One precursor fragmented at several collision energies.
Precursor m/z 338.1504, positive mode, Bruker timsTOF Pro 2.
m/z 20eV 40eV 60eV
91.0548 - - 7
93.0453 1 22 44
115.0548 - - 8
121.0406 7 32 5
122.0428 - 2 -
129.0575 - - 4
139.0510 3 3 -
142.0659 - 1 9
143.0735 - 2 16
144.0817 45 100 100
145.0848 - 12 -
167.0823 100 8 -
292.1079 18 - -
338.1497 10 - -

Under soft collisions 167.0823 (C8H11N2O2+) leads; under hard collisions 144.0817 (C10H10N+) leads.
- How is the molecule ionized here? [M+H]+
- Give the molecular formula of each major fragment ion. 292.1079 C17H14N3O2+, 167.0823 C8H11N2O2+, 144.0817 C10H10N+, 143.0735 C10H9N+, 121.0406 C6H5N2O+, 93.0453 C5H5N2+
- Molecular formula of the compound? C19H19N3O3
- Which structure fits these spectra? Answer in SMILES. CCOC(=O)c1ncccc1NC(=O)Cc1c[nH]c2c(C)cccc12
